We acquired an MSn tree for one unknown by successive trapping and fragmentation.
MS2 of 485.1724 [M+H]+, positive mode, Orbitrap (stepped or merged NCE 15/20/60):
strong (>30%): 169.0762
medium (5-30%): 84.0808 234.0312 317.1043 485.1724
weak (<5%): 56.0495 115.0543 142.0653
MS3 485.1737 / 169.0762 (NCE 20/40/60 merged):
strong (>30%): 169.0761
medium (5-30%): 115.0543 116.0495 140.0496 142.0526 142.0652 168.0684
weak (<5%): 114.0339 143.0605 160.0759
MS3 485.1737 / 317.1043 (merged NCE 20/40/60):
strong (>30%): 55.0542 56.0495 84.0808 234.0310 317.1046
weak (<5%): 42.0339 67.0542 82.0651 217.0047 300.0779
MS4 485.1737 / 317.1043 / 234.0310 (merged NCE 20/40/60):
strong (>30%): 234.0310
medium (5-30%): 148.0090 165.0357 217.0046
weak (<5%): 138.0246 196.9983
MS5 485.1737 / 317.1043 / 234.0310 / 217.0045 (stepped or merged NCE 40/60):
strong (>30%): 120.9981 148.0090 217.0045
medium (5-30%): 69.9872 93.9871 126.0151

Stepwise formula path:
C24H24F3N6S+, minus C13H15F3N4S gives C11H9N2+
C24H24F3N6S+, minus C11H8N2 gives C13H16F3N4S+, minus C5H9N gives C8H7F3N3S+, minus H3N gives C8H4F3N2S+
1. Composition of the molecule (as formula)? C24H23F3N6S
2. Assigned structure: c1c(C#N)[nH]c2ccc(CN3CCC(Nc4ncnc5sc(CC(F)(F)F)cc45)CC3)c(C)c12
